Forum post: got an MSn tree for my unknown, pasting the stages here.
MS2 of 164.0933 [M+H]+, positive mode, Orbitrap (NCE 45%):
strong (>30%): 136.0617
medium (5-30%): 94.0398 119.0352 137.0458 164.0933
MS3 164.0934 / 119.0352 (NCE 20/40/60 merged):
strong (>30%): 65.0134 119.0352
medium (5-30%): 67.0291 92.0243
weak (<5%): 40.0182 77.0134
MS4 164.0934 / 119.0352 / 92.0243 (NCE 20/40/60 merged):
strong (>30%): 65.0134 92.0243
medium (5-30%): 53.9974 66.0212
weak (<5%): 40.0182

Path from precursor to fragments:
C7H10N5+, minus C2H7N gives C5H3N4+, minus CHN gives C4H2N3+
- Molecular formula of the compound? C7H9N5
- Structure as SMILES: CCn1cnc2c(N)ncnc21
- Known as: 9-Ethyladenine
